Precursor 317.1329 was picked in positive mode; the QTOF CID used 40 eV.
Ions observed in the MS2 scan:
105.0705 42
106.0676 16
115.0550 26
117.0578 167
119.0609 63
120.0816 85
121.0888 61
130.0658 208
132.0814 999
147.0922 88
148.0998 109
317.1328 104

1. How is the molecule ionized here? [M+H]+
2. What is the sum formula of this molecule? C17H20N2O2S
3. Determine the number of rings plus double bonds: 9
4. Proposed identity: 3-ethyl-N-(5,6,7,8-tetrahydroquinolin-6-yl)benzene-1-sulfonamide
5. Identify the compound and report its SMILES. O=S(=O)(NC1CCc2ncccc2C1)c1cccc(CC)c1
